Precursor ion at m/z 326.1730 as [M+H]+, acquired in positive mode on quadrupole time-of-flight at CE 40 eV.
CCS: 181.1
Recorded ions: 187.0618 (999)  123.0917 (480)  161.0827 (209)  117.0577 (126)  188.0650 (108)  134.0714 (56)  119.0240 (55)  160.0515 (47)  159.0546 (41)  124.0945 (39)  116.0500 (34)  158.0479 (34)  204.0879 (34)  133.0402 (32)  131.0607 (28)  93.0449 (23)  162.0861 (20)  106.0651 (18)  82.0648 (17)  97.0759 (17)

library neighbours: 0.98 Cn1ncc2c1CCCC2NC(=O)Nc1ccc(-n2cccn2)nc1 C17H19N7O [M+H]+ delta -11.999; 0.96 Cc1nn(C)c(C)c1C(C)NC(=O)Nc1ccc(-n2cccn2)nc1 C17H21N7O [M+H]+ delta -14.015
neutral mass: 325.1651
formula: C16H19N7O
rdbe: 11
groups: urea; pyridine; pyrazole
smiles: Cc1c(C(C)NC(=O)Nc2ccc(-n3cccn3)nc2)cnn1C
